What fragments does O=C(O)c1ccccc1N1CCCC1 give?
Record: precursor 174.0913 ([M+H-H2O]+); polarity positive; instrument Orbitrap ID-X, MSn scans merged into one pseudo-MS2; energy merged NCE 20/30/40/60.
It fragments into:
51.0228 6
77.0383 5
78.0336 9
95.0489 10
96.0442 7
128.0619 29
129.0697 36
130.0650 4
145.0646 5
154.0650 14
156.0806 78
174.0910 100
